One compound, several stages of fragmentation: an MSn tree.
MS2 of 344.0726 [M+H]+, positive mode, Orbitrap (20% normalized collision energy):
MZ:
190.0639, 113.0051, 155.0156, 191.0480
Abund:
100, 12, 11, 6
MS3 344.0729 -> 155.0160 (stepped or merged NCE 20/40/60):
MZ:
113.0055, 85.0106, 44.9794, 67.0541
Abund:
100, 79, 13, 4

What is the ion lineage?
C13H18N3O4S2+ -(C6H11N3O2S)-> C7H7O2S+
Which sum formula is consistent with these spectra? C13H17N3O4S2. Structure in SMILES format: CCn1cc(S(=O)(=O)NC(CC(=O)O)c2ccsc2)nc1C.
